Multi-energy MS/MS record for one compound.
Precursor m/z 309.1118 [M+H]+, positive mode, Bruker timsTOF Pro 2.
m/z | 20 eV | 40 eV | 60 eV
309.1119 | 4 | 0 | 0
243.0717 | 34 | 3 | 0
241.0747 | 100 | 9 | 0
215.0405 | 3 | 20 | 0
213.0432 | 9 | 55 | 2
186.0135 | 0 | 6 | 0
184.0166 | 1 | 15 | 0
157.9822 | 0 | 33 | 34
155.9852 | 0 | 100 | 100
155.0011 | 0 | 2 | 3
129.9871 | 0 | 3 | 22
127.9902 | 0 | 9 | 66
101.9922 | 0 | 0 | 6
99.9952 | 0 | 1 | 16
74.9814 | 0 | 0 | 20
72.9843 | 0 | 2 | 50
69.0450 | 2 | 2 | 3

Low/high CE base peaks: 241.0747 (C11H14ClN2O2+) / 155.9852 (C6H3ClNO2+).
Empirical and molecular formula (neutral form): C14H17ClN4O2. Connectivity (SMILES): CCOc1ncc(C(=O)NC(C)Cn2ccnc2)cc1Cl.
